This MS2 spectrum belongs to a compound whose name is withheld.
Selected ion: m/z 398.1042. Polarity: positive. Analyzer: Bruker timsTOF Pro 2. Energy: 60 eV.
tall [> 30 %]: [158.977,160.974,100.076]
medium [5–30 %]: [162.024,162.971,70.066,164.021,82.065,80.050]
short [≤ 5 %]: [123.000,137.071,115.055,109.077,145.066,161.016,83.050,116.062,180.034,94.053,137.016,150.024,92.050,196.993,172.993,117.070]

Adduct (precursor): [M+H]+. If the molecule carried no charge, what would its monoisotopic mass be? 397.0960. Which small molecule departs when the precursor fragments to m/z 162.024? C8H15ClN3O3. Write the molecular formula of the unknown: C18H21Cl2N3O3. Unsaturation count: 9. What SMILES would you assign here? Cc1noc(C2(NC(=O)CCCc3ccc(Cl)c(Cl)c3)CCOCC2)n1. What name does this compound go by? 4-(3,4-dichlorophenyl)-N-[4-(3-methyl-1,2,4-oxadiazol-5-yl)oxan-4-yl]butanamide.
